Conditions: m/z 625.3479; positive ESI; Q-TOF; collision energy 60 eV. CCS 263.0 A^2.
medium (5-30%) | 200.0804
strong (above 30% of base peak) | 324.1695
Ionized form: [2M+Na]+
Give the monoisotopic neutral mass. 301.1790
So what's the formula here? C17H23N3O2
What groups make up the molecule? amide; nitrile; pyridine
State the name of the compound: N-[3-(3-cyanopropoxy)pyridin-2-yl]-2-cyclohexylacetamide
Resolved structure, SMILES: N#CCCCOc1cccnc1NC(=O)CC1CCCCC1
